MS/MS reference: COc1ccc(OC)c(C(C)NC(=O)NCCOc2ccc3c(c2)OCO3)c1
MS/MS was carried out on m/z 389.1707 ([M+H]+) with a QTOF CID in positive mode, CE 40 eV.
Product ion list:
BEGIN PEAKS
• mass 165.092, rel 100, ion C10H13O2+
• mass 150.068, rel 85, ion C9H10O2+
• mass 105.070, rel 12, ion C8H9+
• mass 135.081, rel 9, ion C9H11O+
• mass 87.056, rel 8, ion C3H7N2O+
• mass 135.045, rel 5, ion C8H7O2+
END PEAKS
Ion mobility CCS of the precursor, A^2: 186.9
